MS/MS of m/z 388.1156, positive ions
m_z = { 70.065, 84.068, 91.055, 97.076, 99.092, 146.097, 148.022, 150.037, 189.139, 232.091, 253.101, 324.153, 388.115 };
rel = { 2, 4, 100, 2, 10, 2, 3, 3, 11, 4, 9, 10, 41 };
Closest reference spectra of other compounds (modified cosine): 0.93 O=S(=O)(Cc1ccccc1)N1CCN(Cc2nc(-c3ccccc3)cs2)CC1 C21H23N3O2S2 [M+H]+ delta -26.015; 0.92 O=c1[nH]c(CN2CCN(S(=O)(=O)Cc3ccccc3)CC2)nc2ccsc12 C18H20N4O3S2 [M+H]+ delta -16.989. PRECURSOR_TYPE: [M+H]+. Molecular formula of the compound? C19H21N3O2S2. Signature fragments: 91.055 = benzyl/tropylium. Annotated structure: O=S(=O)(Cc1ccccc1)N1CCN(Cc2nc3ccccc3s2)CC1. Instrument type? Bruker timsTOF Pro 2. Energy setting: 20/40/60 eV combined. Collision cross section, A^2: 187.2.
